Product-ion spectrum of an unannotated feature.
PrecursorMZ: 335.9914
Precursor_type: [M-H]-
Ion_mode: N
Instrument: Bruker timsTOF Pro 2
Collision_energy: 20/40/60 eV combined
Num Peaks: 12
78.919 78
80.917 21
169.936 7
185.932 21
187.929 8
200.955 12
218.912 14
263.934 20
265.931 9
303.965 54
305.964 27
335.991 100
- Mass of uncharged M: 336.9983
- Write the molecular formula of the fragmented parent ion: C11H15BrNO4S-
- So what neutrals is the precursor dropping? CH4O (methanol) to 303.965
- Hallmark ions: 78.919 = bromide
- Neutral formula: C11H16BrNO4S
- Proposed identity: 5-bromo-N-(1-hydroxybutan-2-yl)-2-methoxybenzene-1-sulfonamide
- Structure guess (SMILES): CCC(CO)NS(=O)(=O)c1cc(Br)ccc1OC
